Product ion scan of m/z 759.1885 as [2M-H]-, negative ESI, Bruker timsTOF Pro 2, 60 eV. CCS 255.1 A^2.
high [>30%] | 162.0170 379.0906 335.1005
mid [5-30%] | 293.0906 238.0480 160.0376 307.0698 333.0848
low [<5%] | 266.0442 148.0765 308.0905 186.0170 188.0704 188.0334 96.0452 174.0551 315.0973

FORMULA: C18H15F3N2O4
SMILES: O=C(O)C1CCCN1C(=O)c1ccc(Oc2ccc(C(F)(F)F)cn2)cc1
